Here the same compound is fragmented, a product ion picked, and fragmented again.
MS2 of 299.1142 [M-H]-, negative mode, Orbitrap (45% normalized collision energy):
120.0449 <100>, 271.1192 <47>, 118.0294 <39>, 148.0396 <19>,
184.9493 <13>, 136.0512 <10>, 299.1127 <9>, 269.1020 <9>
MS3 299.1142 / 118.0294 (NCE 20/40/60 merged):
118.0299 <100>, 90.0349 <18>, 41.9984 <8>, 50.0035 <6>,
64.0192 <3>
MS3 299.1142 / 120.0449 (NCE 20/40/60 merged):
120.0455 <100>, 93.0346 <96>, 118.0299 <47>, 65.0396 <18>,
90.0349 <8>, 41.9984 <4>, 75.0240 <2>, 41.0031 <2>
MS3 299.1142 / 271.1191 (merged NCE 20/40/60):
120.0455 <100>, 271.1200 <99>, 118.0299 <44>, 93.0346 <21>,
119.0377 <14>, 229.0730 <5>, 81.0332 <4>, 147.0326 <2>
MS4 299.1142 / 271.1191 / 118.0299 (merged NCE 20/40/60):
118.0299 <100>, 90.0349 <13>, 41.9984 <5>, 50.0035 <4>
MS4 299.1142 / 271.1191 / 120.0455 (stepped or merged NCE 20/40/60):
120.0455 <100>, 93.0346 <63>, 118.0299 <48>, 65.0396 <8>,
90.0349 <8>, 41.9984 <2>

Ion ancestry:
C15H15N4O3-, minus C8H11N3O2 gives C7H4NO-
C15H15N4O3-, minus C8H9N3O2 gives C7H6NO-
C15H15N4O3-, minus CO gives C14H15N4O2-, minus C7H11N3O gives C7H4NO-
C15H15N4O3-, minus CO gives C14H15N4O2-, minus C7H9N3O gives C7H6NO-
1. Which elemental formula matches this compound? C15H16N4O3
2. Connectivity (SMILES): O=C1COc2ccc(C(=O)Nc3cnn(C(C)C)c3)cc2N1
